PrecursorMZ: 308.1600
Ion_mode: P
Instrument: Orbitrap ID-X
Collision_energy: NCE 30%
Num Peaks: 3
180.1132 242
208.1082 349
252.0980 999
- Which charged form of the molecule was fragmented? [M+H]+
- Empirical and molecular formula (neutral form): C15H21N3O4
- Major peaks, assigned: 252.0980 C11H14N3O4+, 208.1082 C10H14N3O2+, 180.1132 C9H14N3O+
- What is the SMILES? COc1cc(N2CCN(C(=O)OC(C)(C)C)CC2=O)ccn1
